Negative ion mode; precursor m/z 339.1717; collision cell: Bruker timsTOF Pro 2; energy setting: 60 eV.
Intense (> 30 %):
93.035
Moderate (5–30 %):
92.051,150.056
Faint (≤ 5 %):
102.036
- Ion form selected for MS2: [M-H]-
- If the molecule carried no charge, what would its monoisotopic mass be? 340.1787
- Neutral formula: C20H24N2O3
- Peak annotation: 150.056 C8H8NO2-; 93.035 C6H5O-; 92.051 C6H6N-
- Detected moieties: amide; benzene ring
- Give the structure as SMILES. CNC(=O)c1ccccc1OCC(=O)NC(C)Cc1ccccc1C
